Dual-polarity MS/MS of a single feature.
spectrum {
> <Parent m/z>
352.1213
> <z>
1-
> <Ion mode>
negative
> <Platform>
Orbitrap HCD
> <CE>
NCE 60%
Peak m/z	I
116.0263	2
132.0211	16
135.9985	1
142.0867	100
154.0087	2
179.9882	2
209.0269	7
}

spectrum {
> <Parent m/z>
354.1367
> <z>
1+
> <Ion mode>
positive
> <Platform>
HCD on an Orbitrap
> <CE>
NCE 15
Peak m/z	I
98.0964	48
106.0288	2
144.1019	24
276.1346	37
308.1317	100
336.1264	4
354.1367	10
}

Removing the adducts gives 353.1286 from 352.1213 as [M-H]-; 353.1294 from 354.1367 as [M+H]+.
Molecular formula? C17H23NO5S
What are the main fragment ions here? from the [M+H]+ precursor, 336.1264 C17H22NO4S+; 308.1317 C16H22NO3S+; 144.1019 C7H14NO2+; 98.0964 C6H12N+
SMILES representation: CCS(=O)(=O)c1ccc(CC(=O)NC2(C(=O)O)CCCCC2)cc1
